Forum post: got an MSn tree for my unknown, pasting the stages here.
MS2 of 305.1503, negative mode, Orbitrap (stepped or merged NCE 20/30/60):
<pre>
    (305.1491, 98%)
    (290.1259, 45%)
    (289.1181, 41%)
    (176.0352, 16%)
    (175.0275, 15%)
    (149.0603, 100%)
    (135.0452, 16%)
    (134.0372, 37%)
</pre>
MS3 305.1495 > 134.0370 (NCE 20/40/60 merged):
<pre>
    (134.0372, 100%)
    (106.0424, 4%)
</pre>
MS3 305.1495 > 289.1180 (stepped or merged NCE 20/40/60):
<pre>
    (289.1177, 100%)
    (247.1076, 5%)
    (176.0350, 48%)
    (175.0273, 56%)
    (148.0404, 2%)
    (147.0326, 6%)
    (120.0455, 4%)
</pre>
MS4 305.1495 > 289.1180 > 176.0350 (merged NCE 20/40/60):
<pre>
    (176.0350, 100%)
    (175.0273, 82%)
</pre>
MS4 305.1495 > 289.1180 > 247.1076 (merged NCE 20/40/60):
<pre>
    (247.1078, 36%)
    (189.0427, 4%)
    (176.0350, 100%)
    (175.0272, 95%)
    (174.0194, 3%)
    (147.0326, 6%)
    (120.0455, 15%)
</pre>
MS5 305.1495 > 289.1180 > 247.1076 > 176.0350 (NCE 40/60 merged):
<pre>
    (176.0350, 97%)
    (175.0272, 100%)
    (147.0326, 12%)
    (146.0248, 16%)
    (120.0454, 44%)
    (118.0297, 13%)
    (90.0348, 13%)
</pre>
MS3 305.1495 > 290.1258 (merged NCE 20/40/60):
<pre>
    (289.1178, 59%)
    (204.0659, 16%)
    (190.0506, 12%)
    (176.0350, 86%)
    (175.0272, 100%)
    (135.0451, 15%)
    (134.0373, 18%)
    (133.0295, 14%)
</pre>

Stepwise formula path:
C16H21N2O4- -(C8H15N2O2)-> C8H6O2-
C16H21N2O4- -(CH4)-> C15H17N2O4- -(C6H11NO)-> C9H6NO3-
C16H21N2O4- -(CH4)-> C15H17N2O4- -(C2H2O)-> C13H15N2O3- -(C4H9N)-> C9H6NO3-
C16H21N2O4- -(CH3)-> C15H18N2O4-
{"adduct": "[M-H]-", "formula": "C16H22N2O4", "smiles": "C(CCCNC(=O)C=Cc1ccc(O)c(OC)c1)NC(C)=O"}
